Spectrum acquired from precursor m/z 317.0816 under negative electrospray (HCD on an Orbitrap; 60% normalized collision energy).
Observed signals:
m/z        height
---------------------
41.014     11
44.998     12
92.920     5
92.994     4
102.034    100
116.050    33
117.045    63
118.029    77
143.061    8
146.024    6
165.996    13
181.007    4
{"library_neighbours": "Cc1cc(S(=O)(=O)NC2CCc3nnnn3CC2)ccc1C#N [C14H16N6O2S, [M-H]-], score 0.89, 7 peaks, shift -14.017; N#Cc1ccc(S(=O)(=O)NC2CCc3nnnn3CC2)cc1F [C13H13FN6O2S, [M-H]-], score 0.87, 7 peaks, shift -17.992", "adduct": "[M-H]-", "candidate_formulas": "C20H14O4 (-1.0 ppm), C13H14N6O2S (-3.2 ppm), C13H11F5N4 (-4.8 ppm); 39 CHNOPSFCl formulas within 5 ppm", "formula": "C13H14N6O2S", "fragments": "181.007 C7H5N2O2S-, 165.996 C7H4NO2S-, 102.034 C7H4N-", "smiles": "N#Cc1ccc(S(=O)(=O)NC2CCc3nnnn3CC2)cc1", "name": "4-cyano-N-{5H,6H,7H,8H,9H-[1,2,3,4]tetrazolo[1,5-a]azepin-7-yl}benzene-1-sulfonamide"}
